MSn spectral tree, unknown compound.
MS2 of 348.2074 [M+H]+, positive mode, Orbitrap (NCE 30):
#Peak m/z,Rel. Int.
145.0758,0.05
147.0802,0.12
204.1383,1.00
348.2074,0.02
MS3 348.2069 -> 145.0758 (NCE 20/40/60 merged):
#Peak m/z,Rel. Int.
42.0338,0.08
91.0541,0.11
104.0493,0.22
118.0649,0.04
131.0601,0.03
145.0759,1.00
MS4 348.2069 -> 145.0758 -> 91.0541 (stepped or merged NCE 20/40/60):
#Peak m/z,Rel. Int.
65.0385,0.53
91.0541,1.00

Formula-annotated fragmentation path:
C22H26N3O+ -(C13H17NO)-> C9H9N2+ -(C2H2N2)-> C7H7+
Neutral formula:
C22H25N3O
Resolved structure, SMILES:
O=C(CCCc1ccccc1)NCCCn1ccnc1-c1ccccc1
